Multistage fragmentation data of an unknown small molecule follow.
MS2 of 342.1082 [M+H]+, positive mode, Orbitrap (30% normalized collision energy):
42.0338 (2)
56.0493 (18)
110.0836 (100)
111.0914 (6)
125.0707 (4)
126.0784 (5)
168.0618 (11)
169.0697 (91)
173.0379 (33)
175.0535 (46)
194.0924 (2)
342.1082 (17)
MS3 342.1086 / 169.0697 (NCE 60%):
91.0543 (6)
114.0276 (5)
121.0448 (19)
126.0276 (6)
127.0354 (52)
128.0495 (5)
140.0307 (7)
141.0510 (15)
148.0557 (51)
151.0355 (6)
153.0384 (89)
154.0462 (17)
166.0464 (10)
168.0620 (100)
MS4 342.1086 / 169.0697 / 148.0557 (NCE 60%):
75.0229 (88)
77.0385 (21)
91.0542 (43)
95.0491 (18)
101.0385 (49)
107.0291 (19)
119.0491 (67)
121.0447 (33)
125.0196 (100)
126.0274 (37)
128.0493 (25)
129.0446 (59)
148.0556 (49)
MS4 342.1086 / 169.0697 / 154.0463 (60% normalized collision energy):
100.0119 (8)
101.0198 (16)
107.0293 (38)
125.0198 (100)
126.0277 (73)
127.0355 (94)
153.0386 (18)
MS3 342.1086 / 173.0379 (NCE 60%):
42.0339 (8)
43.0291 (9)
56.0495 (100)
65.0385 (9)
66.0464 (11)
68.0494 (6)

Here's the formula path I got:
C15H18F2N3O2S+, minus C9H9F2N gives C6H9N2O2S+
Formula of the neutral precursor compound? C15H17F2N3O2S
Annotated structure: Cc1nn(C)c(C)c1S(=O)(=O)N1CCCc2cc(F)c(F)cc21
Proper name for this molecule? 6,7-difluoro-1-[(1,3,5-trimethyl-1H-pyrazol-4-yl)sulfonyl]-1,2,3,4-tetrahydroquinoline
